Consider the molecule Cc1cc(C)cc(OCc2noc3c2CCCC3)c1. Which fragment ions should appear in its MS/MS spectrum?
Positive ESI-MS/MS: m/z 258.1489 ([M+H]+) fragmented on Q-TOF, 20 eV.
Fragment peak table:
[79.0546,8%](C6H7+) [81.0703,8%](C6H9+) [108.0812,8%](C7H10N+)
[121.0652,11%](C8H9O+) [135.0812,78%](C9H11O+) [136.0766,88%](C8H10NO+)
[148.0760,7%] [213.1281,13%] [228.1021,9%](C14H14NO2+)
[230.1549,31%](C15H20NO+) [243.1263,25%](C15H17NO2+) [258.1499,100%](C16H20NO2+)
CCS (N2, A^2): 167.0
